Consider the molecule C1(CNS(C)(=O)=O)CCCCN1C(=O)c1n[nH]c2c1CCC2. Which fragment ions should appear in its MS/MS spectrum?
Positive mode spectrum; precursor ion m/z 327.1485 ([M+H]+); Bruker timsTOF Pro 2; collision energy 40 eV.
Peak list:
**Major, over 30%** 193.101 [C7H17N2O2S+],135.056 [C7H7N2O+]
**Moderate, 5 to 30%** 232.145 [C13H18N3O+],98.097 [C6H12N+]
**Minor, up to 5%** 231.160 [C13H19N4+],195.097,77.039 [C6H5+]
